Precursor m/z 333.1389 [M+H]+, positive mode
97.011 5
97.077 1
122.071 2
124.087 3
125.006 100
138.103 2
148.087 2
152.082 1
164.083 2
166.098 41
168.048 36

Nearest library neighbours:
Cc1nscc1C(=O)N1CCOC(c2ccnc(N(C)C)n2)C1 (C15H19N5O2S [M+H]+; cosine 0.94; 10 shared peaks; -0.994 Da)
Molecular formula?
C16H20N4O2S
Title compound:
N,N-dimethyl-4-[4-(4-methylthiophene-3-carbonyl)morpholin-2-yl]pyrimidin-2-amine
Which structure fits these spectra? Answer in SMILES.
Cc1cscc1C(=O)N1CCOC(c2ccnc(N(C)C)n2)C1
Instrument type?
Bruker timsTOF Pro 2
CE:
40 eV
CCS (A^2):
179.5
